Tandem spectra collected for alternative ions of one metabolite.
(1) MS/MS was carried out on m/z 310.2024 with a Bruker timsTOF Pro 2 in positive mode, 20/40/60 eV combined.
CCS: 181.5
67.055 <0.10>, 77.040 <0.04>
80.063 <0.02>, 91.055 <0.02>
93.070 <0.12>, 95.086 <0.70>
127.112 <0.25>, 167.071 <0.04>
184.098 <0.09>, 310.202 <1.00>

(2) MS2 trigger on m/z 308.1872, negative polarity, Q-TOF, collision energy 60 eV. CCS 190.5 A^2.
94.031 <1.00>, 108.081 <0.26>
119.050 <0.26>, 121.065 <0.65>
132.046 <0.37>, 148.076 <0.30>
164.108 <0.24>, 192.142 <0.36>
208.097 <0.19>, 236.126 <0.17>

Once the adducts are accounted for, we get 309.1951 from 310.2024 as [M+H]+, 309.1945 from 308.1872 as [M-H]-.
Formula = C17H27NO4
Fragments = from the [M-H]- precursor, 148.076 C9H10NO-; 132.046 C8H6NO-; 121.065 C8H9O-; 119.050 C8H7O-; 108.081 C7H10N-
Smiles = COC1(C)CC(NC(=O)C23CCC(C(=O)O)(CC2)C3)C1(C)C
